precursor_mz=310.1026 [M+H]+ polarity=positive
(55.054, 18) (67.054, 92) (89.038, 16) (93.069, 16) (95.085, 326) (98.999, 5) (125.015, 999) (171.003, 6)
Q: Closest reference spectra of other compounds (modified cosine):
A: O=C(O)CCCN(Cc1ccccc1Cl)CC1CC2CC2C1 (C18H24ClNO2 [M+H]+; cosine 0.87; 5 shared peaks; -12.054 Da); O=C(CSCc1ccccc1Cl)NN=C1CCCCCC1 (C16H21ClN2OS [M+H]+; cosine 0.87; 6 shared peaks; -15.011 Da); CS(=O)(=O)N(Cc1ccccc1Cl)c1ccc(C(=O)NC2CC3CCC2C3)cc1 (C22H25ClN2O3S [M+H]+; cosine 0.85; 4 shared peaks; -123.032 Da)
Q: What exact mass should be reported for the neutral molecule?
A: 309.0954
Q: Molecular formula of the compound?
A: C16H20ClNOS
Q: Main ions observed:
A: 125.015 C7H6Cl+; 95.085 C7H11+; 67.054 C5H7+
Q: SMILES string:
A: O=C(CSCc1ccccc1Cl)NC1CC2CCC1C2
Q: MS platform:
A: Orbitrap ID-X
Q: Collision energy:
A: 60% (normalized)
